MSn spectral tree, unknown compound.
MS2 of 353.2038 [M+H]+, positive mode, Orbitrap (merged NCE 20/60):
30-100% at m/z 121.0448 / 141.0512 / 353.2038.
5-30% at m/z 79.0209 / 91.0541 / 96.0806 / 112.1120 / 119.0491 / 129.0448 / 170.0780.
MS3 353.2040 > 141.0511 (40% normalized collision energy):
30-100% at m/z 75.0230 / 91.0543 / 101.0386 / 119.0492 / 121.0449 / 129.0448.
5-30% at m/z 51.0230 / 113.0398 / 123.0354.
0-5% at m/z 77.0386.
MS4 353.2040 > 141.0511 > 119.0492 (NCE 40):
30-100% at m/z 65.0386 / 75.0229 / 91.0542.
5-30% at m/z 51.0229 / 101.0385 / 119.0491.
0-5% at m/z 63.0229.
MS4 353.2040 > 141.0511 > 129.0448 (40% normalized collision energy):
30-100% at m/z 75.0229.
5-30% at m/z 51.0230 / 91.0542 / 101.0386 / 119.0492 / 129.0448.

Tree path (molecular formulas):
C19H27F2N2O2+ -(C11H20N2O2)-> C8H7F2+
Formula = C19H26F2N2O2
Smiles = CCN1CC2(CCN(CCc3cc(F)ccc3F)CC2)OC(C)C1=O
